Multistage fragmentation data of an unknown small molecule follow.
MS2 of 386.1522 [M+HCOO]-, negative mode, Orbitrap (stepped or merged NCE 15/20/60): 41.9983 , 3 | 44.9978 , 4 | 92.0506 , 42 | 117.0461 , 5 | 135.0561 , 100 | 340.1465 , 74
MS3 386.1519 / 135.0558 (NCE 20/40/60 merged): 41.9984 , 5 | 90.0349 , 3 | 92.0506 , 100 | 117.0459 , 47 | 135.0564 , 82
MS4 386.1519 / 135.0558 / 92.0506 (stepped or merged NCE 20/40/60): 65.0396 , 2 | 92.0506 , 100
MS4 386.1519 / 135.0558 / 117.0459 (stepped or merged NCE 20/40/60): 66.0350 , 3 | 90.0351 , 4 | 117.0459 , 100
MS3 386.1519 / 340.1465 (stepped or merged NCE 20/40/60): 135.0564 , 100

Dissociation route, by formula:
C20H21FN3O4-, minus C13H14FNO3 gives C7H7N2O-, minus CHNO gives C6H6N-
C20H21FN3O4-, minus C13H14FNO3 gives C7H7N2O-, minus H2O gives C7H5N2-
C20H21FN3O4-, minus CH2O2 gives C19H19FN3O2-
1. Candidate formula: C19H20FN3O2
2. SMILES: NC(=O)c1ccc(NC(=O)N2CCCC2Cc2ccc(F)cc2)cc1
